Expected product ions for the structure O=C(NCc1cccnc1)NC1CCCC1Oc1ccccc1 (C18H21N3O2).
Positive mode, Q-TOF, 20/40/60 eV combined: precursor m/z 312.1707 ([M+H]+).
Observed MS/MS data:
67.0545 ... 11 C5H7+
84.0810 ... 84 C5H10N+
92.0499 ... 18 C6H6N+
93.0577 ... 37 C6H7N+
107.0577 ... 24
135.0559 ... 100 C7H7N2O+
178.1235 ... 73 C11H16NO+
312.1715 ... 97 C18H22N3O2+
